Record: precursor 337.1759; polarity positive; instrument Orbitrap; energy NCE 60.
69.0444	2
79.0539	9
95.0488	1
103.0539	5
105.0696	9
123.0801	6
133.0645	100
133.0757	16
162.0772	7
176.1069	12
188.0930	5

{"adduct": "[M+H]+", "neutral_mass": "336.1699", "formula": "C18H20N6O", "smiles": "CCc1ccc(C(=O)NCCNc2cc(-n3cccn3)ncn2)cc1"}
